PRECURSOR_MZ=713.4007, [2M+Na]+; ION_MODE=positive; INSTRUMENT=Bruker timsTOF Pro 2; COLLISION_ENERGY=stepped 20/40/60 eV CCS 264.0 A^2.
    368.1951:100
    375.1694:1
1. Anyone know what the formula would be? C19H27N3O3
2. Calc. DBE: 8
